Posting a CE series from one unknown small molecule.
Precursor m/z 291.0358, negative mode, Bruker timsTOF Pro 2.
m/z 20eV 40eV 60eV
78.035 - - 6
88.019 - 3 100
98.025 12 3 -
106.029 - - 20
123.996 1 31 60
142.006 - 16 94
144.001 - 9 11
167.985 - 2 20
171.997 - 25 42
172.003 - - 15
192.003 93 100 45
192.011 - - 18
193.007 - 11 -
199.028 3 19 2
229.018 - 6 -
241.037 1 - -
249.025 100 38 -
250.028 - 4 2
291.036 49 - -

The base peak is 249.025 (C9H8ClF2N2O2-) when the collision energy is low and 88.019 (C6H2N-) when it is high.
PRECURSOR_TYPE:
[M-H]-
Can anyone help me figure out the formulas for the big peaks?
249.025 C9H8ClF2N2O2-, 199.028 C8H8ClN2O2-, 192.003 C7H5ClF2NO-, 171.997 C7H4ClFNO-, 167.985 C7H3ClNO2-, 142.006 C6H5ClNO-, 123.996 C6H3ClN-, 106.029 C6H4NO-
Chemical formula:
C11H11ClF2N2O3
Structure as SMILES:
CC(=O)NCC(=O)Nc1ccc(Cl)c(OC(F)F)c1
